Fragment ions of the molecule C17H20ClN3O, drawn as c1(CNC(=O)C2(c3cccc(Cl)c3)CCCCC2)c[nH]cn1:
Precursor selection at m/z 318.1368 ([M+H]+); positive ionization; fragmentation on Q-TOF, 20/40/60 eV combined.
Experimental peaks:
125.016;100 "C7H6Cl+"
318.137;51 "C17H21ClN3O+"
81.044;46 "C4H5N2+"
193.078;23 "C12H14Cl+"
238.099;10 "C13H17ClNO+"
151.031;7 "C9H8Cl+"
81.070;6 "C6H9+"
89.038;5 "C7H5+"
116.062;4 "C9H8+"
115.054;3 "C9H7+"
98.071;2 "C4H8N3+"
79.054;2 "C6H7+"
